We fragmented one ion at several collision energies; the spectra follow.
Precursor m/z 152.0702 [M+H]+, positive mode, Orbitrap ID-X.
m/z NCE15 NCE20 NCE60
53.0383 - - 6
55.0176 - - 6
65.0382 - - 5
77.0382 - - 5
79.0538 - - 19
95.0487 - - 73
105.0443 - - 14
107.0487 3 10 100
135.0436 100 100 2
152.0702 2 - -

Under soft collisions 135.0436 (C8H7O2+) leads; under hard collisions 107.0487 (C7H7O+) leads.
Fragments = 135.0436 C8H7O2+, 107.0487 C7H7O+, 95.0487 C6H7O+, 79.0538 C6H7+
Formula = C8H9NO2
Class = Benzene and substituted derivatives / Benzoic acids and derivatives
Name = 4-(Aminomethyl)benzoic acid
Smiles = NCc1ccc(C(=O)O)cc1
